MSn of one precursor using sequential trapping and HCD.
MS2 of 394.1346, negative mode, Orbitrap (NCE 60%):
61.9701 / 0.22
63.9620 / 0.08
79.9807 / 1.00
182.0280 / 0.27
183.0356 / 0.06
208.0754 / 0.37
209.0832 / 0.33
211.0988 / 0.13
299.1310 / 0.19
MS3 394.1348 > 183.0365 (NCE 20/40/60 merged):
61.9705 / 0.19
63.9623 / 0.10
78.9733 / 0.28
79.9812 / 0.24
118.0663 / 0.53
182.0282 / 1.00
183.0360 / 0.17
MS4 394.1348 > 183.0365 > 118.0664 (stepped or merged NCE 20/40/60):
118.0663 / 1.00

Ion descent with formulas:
C20H20N5O2S- -(C12H11N4)-> C8H9NO2S- -(HO2S)-> C8H8N-
ADDUCT: [M-H]-
FORMULA: C20H21N5O2S
SMILES: CC(Nc1nc(-c2cccnc2)nc2c1CCC2)c1cccc(S(N)(=O)=O)c1
